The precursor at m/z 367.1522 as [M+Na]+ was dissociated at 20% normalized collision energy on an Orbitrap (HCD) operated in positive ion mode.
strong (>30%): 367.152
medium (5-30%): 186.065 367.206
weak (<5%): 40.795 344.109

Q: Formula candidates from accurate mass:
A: C20H24O5 (+1.8 ppm), C18H29FOS2 (-4.1 ppm), C14H25N4O4P (+4.8 ppm), C13H27ClF2N4S (+4.9 ppm); 26 CHNOPSFCl formulas within 5 ppm
Q: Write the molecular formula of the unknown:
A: C20H24O5
Q: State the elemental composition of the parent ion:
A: C20H24NaO5+
